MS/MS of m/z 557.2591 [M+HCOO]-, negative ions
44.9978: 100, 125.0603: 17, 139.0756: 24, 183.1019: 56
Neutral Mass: 512.2621
Candidate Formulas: C20H36ClF3N8O2 (+1.4 ppm), C18H35F3N10O2S (-1.6 ppm), C26H40O10 (-2.4 ppm), C16H37N10O7P (+4.8 ppm); 115 CHNOPSFCl formulas within 5 ppm
Formula: C26H40O10
Fragments: 183.1019 C10H15O3-, 139.0756 C8H11O2-, 44.9978 CHO2-
Class: Lipids and lipid-like molecules > Saccharolipids
Np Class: Terpenoids > Sesquiterpenoids
Smiles: OC(C)(C)C1CC=C(C(=O)OCC2OC(OC(=O)C3=CCC(C(C)(C)O)CC3)C(O)C(O)C2O)CC1
Name: Cuniloside B
Reported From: Eucalyptus globulus, Eucalyptus polybractea, Eucalyptus froggattii and 2 more
Instrument: Orbitrap ID-X
Collision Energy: NCE 60%
